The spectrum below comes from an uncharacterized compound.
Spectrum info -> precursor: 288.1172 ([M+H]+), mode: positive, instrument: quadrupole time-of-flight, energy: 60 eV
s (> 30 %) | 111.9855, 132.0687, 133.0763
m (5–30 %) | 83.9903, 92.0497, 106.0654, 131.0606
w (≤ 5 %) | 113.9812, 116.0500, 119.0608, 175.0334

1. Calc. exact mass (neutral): 287.1092
2. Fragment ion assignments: 133.0763 C8H9N2+; 132.0687 C8H8N2+; 111.9855 C4H2NOS+; 92.0497 C6H6N+; 83.9903 C3H2NS+
3. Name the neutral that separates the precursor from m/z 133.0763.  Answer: C7H9NOS
4. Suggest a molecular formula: C15H17N3OS
5. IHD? 9
6. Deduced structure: CC(C)C1CN(C(=O)c2cscn2)c2ccccc2N1
